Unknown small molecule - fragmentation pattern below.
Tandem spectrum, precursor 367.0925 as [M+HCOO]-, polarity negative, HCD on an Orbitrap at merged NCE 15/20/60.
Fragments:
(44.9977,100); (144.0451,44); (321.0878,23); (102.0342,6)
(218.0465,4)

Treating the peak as [M+HCOO]- leaves a neutral of 367.0925 - 44.9982 = 322.0943 Da.
Exam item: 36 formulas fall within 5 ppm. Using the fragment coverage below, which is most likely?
C13H15ClN6O2 -0.6 ppm, 98%
C13H14F4N2O3 +0.8 ppm, 87%
C16H16F2N2OS -2.6 ppm, 98%
C18H14N2O4 -3.3 ppm, 98%
C9H16FN6O4P -3.6 ppm, 100%
Tie-break: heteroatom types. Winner C18H14N2O4 (-3.3 ppm, RDBE 13); runner-up C9H16FN6O4P needs more element kinds.
Peak-by-peak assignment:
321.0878 C18H13N2O4-, loss of formic acid from the adduct (CH2O2)
144.0451 C9H6NO-, loss of C10H9NO5
102.0342 C7H4N-, loss of C12H11NO6
44.9977 CHO2-, loss of C18H14N2O4
Taken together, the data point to O=C(NCc1cc(-c2ccccc2)on1)c1ccc2c(c1)OCO2 (C18H14N2O4).
